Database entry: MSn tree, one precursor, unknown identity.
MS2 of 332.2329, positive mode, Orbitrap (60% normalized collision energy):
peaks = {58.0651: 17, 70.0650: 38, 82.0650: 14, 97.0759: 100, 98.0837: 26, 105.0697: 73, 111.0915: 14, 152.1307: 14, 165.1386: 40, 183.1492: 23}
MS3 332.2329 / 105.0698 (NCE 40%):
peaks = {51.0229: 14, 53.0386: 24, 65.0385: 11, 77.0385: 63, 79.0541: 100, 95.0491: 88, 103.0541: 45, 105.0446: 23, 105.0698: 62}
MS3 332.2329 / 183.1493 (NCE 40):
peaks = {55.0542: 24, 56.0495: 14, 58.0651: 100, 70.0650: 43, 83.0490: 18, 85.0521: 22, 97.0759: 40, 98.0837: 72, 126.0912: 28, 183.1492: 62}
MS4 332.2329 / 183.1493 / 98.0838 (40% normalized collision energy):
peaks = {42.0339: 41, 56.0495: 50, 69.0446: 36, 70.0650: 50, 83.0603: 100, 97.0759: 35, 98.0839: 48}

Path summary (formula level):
C19H30N3O2+, minus C11H21N3O2 gives C8H9+
C19H30N3O2+, minus C9H11NO gives C10H19N2O+, minus C5H9O gives C5H10N2+
ADDUCT: [M+H]+
FORMULA: C19H29N3O2
SMILES: Cc1ccc(CNC(=O)CN2CCN(CC(O)C3CC3)CC2)cc1
